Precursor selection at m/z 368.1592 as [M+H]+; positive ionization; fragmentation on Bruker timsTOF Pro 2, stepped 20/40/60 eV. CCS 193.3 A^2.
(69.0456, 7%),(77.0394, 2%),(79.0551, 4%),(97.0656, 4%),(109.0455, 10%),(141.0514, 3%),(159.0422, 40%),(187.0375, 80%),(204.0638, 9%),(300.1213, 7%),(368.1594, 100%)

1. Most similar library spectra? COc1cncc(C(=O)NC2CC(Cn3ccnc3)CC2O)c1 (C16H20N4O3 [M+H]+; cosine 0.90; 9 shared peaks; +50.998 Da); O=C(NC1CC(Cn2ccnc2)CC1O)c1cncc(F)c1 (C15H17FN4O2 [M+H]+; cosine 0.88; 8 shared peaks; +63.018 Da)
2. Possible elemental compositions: C18H20F3N3O2 (+3.2 ppm), C12H22FN5O7 (+4.4 ppm), C15H24ClF6N (+4.8 ppm), C13H18F5N7 (-6.7 ppm), C16H28F2NO2PS (-7.4 ppm); 77 CHNOPSFCl formulas within 10 ppm
3. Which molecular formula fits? C18H20F3N3O2
4. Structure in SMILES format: Cc1cc(C(F)(F)F)ccc1C(=O)NC1CC(Cn2ccnc2)CC1O
5. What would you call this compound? rac-N-[(1R,2R)-2-hydroxy-4-[(1H-imidazol-1-yl)methyl]cyclopentyl]-2-methyl-4-(trifluoromethyl)benzamide
